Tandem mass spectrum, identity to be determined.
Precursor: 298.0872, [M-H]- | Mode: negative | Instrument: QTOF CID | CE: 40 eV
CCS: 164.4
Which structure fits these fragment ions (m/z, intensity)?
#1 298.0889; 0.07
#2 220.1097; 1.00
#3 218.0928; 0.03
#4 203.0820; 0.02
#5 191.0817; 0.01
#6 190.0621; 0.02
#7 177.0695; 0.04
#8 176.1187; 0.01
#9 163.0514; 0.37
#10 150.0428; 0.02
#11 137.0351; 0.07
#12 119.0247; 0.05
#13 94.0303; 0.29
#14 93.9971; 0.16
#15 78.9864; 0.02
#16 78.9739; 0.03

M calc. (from [M-H]-): 298.0872 + 1.0073 = 299.0945 Da
Formula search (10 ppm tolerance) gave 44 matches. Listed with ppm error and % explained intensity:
C11H15FN5O2P -0.9 ppm, 100%
C12H17N3O4S +1.7 ppm, 100%
C11H20F2NO2PS +8.1 ppm, 97%
Tied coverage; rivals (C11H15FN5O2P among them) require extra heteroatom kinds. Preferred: C12H17N3O4S, +1.7 ppm, RDBE 6.
Diagnostic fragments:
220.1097 C11H14N3O2-, loss of CH2O2S
177.0695 C6H13N2O2S-, loss of C6H3NO2
163.0514 C8H7N2O2-, loss of C4H9NO2S
137.0351 C6H5N2O2-, loss of C6H11NO2S
119.0247 C6H3N2O-, loss of C6H13NO3S
94.0303 C5H4NO-, loss of C7H12N2O3S
93.9971 CH4NO2S-, loss of C11H12N2O2
Cleavage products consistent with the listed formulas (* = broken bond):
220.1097 *N1CCCC(NC(=O)c2cccnc2O)C1
177.0695 *NC1CCCN(S(C)(=O)=O)C1
137.0351 *NC(=O)c1cccnc1O
119.0247 *NC(=O)c1cccnc1*
Answer: 2-hydroxy-N-(1-methanesulfonylpiperidin-3-yl)pyridine-3-carboxamide; C12H17N3O4S; CS(=O)(=O)N1CCCC(NC(=O)c2cccnc2O)C1
Alternative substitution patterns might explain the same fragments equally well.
